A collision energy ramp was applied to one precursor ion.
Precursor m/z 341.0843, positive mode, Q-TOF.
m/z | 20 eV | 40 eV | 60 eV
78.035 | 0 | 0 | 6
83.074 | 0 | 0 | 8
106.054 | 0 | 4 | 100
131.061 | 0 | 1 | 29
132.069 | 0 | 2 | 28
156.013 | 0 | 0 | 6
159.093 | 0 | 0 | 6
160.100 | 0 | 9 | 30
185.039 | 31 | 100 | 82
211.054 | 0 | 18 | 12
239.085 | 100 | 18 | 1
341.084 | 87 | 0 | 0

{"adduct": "[M+H]+", "fragments": "239.085 C11H15N2O2S+, 211.054 C9H11N2O2S+, 185.039 C7H9N2O2S+, 160.100 C10H12N2+, 132.069 C8H8N2+", "formula": "C14H17ClN4O2S", "smiles": "CS(=O)(=O)c1ccc(N2CCC(n3cc(Cl)cn3)CC2)nc1", "name": "2-[4-(4-chloro-1H-pyrazol-1-yl)piperidin-1-yl]-5-methanesulfonylpyridine"}
